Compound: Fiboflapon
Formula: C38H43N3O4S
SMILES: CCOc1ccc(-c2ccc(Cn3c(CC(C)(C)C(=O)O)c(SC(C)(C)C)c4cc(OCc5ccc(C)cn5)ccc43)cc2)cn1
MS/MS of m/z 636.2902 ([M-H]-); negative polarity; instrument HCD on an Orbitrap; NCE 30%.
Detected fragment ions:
# high
89.0425 [C4H9S-]	337.1367 [C20H21N2OS-]	429.1627 [C26H25N2O2S-]
# mid
217.0559	231.0713	323.1216 [C19H19N2OS-]	368.1190	455.1420 [C27H23N2O3S-]	546.1849 [C33H28N3O3S-]	561.2081	636.2894 [C38H42N3O4S-]
# low
486.2362
